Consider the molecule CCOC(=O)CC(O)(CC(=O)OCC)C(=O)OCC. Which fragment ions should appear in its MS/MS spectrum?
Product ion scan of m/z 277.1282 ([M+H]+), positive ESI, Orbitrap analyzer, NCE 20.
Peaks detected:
           peak_mz relative abundance
-------------------------------------
          105.0179                  2
          129.0178                  4
          133.0491                  7
          157.0491                100
          185.0441                  2
